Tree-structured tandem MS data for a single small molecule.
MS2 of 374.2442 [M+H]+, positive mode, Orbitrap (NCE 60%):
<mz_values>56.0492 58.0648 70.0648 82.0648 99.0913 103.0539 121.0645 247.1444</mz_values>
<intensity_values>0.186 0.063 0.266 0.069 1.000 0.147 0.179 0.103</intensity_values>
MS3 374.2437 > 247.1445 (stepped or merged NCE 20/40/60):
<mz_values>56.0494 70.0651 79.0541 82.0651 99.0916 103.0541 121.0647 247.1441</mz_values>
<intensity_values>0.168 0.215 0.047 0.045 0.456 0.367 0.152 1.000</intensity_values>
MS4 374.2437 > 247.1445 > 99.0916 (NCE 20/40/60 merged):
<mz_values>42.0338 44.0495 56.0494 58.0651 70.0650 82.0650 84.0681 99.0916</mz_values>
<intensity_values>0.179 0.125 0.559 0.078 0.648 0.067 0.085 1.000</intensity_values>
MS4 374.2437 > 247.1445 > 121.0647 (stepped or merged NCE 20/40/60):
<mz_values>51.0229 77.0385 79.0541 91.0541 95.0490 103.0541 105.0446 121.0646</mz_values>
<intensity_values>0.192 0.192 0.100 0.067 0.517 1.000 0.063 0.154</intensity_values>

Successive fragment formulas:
C21H32N3O3+ -(C7H13NO)-> C14H19N2O2+ -(C9H8O2)-> C5H11N2+
C21H32N3O3+ -(C7H13NO)-> C14H19N2O2+ -(C6H10N2O)-> C8H9O+
Question: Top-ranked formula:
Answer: C21H31N3O3
Question: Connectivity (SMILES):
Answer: O=C(CN1CCN(C(=O)C(O)Cc2ccccc2)CC1)N1CCCCCC1
